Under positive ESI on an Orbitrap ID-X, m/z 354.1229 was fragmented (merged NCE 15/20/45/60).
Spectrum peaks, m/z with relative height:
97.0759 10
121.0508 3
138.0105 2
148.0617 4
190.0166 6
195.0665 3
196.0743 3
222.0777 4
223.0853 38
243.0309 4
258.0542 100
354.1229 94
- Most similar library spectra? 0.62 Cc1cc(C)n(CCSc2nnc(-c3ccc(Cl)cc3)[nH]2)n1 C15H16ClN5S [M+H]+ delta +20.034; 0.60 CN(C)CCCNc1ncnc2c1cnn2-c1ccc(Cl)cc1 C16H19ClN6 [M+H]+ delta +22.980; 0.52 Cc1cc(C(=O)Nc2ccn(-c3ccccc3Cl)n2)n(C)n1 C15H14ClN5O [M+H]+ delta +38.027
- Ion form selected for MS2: [M+H]+
- Monoisotopic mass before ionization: 353.1156
- Chemical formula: C17H16ClN7
- For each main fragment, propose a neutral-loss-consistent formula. 258.0542 C12H9ClN5+; 223.0853 C12H9N5+; 97.0759 C5H9N2+
- Propose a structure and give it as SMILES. Cc1cc(C)n(-c2nc(Nc3ccc(Cl)cc3)c3ncn(C)c3n2)n1
